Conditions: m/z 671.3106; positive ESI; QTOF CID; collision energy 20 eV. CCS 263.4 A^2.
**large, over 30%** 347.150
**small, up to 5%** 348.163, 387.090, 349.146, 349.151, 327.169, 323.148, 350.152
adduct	[2M+Na]+
formula	C15H24N4O2S
rdbe	6
